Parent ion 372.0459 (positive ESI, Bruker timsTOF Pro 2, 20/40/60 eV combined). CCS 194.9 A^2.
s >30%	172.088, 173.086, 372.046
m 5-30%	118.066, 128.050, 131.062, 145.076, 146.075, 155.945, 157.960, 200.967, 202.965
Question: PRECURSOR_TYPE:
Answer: [M+H]+
Question: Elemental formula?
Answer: C16H14BrN5O
Question: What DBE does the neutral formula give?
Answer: 12
Question: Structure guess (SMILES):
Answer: CC(NC(=O)c1cncc(Br)c1)c1ccc(-n2cncn2)cc1
Question: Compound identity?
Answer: 5-bromo-N-{1-[4-(1H-1,2,4-triazol-1-yl)phenyl]ethyl}pyridine-3-carboxamide
